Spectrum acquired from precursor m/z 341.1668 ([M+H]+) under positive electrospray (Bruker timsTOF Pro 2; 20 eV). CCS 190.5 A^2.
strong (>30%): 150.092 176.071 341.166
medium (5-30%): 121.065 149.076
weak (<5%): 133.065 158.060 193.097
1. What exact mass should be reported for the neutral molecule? 340.1587
2. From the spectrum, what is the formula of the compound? C20H21FN2O2
3. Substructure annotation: phenol; urea; benzene ring; aryl fluoride
4. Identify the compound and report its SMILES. O=C(NC1CC(c2ccccc2F)C1)N1CCc2ccc(O)cc2C1
